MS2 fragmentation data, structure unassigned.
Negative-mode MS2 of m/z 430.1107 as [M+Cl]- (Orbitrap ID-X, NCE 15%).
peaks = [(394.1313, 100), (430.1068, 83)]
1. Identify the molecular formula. C20H21N5O2S
2. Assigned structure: O=C(CNC(=O)c1ccccc1)NC1CCN(c2nc3cccnc3s2)CC1
